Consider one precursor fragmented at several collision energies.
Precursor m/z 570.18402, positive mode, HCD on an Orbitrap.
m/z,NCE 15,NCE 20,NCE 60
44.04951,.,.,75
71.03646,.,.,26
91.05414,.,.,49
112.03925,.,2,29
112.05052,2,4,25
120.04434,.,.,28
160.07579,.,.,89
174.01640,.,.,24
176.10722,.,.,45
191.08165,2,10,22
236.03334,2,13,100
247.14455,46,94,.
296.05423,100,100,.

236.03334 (C9H6F4NO2+) becomes the base peak at high energy, while 296.05423 (C11H10F4NO4+) holds that role at low energy.
- Adduct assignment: [M+H]+
- Main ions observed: 296.05423 C11H10F4NO4+; 247.14455 C14H19N2O2+; 236.03334 C9H6F4NO2+; 191.08165 C10H11N2O2+; 176.10722 C11H14NO+; 160.07579 C10H10NO+; 120.04434 C7H6NO+; 112.05052 C4H6N3O+
- Candidate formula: C26H27F4N3O7
- Best-matching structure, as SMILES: c1(C(C)(C)C)ccccc1NC(=O)C(=O)NC(C)C(=O)NC(CC(=O)O)C(=O)COc1c(F)c(F)cc(F)c1F
- Which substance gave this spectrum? Emricasan
